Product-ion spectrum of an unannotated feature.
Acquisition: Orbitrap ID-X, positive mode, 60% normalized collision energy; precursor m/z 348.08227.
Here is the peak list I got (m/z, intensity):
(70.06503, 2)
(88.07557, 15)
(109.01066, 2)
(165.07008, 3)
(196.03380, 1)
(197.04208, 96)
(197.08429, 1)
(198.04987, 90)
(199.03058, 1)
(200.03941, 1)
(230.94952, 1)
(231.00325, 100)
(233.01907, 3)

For [M+H]+ the neutral molecule weighs 348.08227 - 1.0073 = 347.0750.
Accurate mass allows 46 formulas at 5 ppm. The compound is C18H18ClNO2S (+0.9 ppm, 10 rings plus double bonds).
What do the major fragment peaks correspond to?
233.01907 C13H10ClS+, loss of C5H9NO2
231.00325 C13H8ClS+, loss of C5H11NO2
198.04987 C13H10S+, loss of C5H9ClNO2
197.04208 C13H9S+, loss of C5H10ClNO2
88.07557 C4H10NO+, loss of C14H9ClOS
Annotation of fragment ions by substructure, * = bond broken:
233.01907 *Cc1cc(Cl)ccc1Sc1ccccc1
231.00325 *Cc1cc(Cl)ccc1Sc1ccccc1
198.04987 *Cc1cc(*)ccc1Sc1ccccc1
197.04208 *Cc1cc(*)ccc1Sc1ccccc1
The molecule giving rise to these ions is O=C(Cc1cc(Cl)ccc1Sc1ccccc1)N1CCOCC1 (C18H18ClNO2S).
